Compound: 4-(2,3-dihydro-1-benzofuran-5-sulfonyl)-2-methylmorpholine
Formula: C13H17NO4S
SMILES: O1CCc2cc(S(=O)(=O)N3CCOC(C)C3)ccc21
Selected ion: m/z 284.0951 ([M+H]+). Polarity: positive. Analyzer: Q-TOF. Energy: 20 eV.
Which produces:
84.0809 7
100.0762 6
119.0493 14
135.0445 9
183.0116 100
185.0082 6
284.0952 20
CCS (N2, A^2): 160.2
